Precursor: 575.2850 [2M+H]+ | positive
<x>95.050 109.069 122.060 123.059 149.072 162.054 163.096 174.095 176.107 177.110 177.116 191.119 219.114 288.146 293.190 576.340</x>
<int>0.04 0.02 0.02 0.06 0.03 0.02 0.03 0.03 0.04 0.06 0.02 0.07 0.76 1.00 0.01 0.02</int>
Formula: C14H17N5O2
Fragments: 288.146 C14H18N5O2+, 219.114 C12H15N2O2+, 191.119 C11H15N2O+, 176.107 C11H14NO+, 149.072 C8H9N2O+
Smiles: NC12CCC1CN(C(=O)c1ccc(Cn3ccnn3)o1)C2
Name: rac-(1R,5S)-3-{5-[(1H-1,2,3-triazol-1-yl)methyl]furan-2-carbonyl}-3-azabicyclo[3.2.0]heptan-1-amine
Instrument: Bruker timsTOF Pro 2
Collision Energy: stepped 20/40/60 eV
Ccs: 224.6
